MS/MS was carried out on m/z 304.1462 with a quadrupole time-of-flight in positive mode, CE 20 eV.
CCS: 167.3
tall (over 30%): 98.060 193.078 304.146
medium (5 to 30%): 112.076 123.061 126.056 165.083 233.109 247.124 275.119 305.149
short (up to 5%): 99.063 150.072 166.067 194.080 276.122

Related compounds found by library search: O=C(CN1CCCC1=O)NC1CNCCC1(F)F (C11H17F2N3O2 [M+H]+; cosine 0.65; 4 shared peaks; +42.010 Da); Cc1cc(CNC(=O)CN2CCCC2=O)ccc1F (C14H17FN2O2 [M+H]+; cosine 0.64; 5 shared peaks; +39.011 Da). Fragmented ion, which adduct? [M+H]+. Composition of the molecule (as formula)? C16H18FN3O2. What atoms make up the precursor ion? C16H19FN3O2+. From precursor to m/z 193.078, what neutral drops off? C6H9NO. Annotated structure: Cc1cccc(Cc2noc(C3(C)CCC(=O)NC3)n2)c1F.
